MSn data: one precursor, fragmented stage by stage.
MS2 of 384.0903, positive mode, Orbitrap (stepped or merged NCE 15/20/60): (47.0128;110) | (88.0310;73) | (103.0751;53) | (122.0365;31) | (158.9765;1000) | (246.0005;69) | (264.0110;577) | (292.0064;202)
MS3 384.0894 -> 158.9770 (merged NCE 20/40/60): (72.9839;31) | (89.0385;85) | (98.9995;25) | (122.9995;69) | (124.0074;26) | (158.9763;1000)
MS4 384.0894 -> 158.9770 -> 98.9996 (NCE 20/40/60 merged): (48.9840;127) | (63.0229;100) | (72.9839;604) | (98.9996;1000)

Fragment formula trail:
C15H25Cl2NO4P+ -(C8H20NO4P)-> C7H5Cl2+ -(C2HCl)-> C5H4Cl+
Question: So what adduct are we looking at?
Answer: [M+H]+
Question: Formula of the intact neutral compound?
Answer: C15H24Cl2NO4P
Question: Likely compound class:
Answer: Benzenoids > Benzene and substituted derivatives > Halobenzenes
Question: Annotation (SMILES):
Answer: C(CNCc1ccc(Cl)c(Cl)c1)CP(=O)(O)C(OCC)OCC
